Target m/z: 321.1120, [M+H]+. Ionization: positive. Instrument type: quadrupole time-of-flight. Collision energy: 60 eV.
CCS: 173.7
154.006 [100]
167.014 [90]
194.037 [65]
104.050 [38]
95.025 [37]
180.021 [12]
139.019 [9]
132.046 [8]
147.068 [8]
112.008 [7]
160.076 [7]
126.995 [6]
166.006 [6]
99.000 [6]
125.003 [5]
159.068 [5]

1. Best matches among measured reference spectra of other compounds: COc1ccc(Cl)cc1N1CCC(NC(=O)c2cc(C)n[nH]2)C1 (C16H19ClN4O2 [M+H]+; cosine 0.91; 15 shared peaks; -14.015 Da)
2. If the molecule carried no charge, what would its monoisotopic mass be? 320.1040
3. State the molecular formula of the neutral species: C15H17ClN4O2
4. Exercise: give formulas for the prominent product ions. 194.037 C10H9ClNO+, 180.021 C9H7ClNO+, 154.006 C7H5ClNO+, 104.050 C7H6N+, 95.025 C4H3N2O+
5. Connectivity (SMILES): COc1ccc(Cl)cc1N1CCC(NC(=O)c2cc[nH]n2)C1
6. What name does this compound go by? N-[1-(5-chloro-2-methoxyphenyl)pyrrolidin-3-yl]-1H-pyrazole-3-carboxamide
